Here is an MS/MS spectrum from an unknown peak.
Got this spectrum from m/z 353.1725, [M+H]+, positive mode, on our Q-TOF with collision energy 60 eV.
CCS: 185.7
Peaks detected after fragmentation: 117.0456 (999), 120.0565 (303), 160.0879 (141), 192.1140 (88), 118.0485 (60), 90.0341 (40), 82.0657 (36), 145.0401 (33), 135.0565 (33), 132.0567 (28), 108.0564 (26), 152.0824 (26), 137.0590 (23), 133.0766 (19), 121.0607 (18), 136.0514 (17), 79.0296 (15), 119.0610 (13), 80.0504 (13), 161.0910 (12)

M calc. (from [M+H]+): 353.1725 - 1.0073 = 352.1652 Da
Formula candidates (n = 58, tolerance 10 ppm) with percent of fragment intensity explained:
C18H20N6O2 +1.3 ppm, 100%
C15H21FN6O3 -2.0 ppm, 100%
C17H24N2O6 +5.1 ppm, 100%
C17H24N2O6 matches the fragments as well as C18H20N6O2; still, the formula is C18H20N6O2 (+1.3 ppm, RDBE 12).
Subformula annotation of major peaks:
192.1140 C10H14N3O+, loss of C8H7N3O
160.0879 C9H10N3+, loss of C9H11N3O2
145.0401 C8H5N2O+, loss of C10H16N4O
120.0565 C6H6N3+, loss of C12H15N3O2
117.0456 C7H5N2+, loss of C11H16N4O2
90.0341 C6H4N+, loss of C12H17N5O2
82.0657 C5H8N+, loss of C13H13N5O2
Substructure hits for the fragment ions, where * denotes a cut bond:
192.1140 *CC1CC(OC)CN1c1ccncn1
160.0879 *CC1CC(*)CN1c1ccncn1
145.0401 *C(=O)c1ccc2cc[nH]c2n1
117.0456 *c1ccc2cc[nH]c2n1
In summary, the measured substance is COC1CC(CNC(=O)c2ccc3cc[nH]c3n2)N(c2ccncn2)C1, of composition C18H20N6O2.
